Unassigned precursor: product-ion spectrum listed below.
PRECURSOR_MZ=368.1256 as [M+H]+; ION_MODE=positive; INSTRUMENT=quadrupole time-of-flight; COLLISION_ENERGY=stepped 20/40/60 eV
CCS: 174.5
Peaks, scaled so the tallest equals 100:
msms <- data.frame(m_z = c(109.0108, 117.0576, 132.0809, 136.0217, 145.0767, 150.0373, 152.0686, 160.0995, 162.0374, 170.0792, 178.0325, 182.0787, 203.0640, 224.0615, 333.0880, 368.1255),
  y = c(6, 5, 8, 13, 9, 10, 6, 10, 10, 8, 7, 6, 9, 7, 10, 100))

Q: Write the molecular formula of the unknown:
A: C14H20F3N3O3S
Q: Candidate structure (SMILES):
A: NS(=O)(=O)c1ccccc1N1CCN(CC(O)CC(F)(F)F)CC1
Q: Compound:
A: 2-[4-(4,4,4-trifluoro-2-hydroxybutyl)piperazin-1-yl]benzene-1-sulfonamide
